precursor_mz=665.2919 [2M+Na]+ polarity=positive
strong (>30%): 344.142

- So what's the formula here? C16H23N3O2S
- Which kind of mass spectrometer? Bruker timsTOF Pro 2
- Energy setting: 40 eV
- Collision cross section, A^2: 252.5
